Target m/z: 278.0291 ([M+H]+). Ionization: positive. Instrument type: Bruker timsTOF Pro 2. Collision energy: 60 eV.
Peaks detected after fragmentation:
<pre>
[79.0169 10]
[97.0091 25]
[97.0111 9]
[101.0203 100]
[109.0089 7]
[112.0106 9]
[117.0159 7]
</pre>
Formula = C10H9F2NO4S
Smiles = O=C(O)c1c(F)ccc(S(=O)(=O)NC2CC2)c1F
Name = 3-(cyclopropylsulfamoyl)-2,6-difluorobenzoic acid
